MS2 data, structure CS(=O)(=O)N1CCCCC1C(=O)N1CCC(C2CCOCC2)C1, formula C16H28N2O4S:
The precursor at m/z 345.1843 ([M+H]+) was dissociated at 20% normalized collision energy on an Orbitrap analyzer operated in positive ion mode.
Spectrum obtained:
162.0584|1.00 "C6H12NO2S+",345.1843|0.39 "C16H29N2O4S+",262.1110|0.21,156.1383|0.15 "C9H18NO+",267.2069|0.02 "C15H27N2O2+"
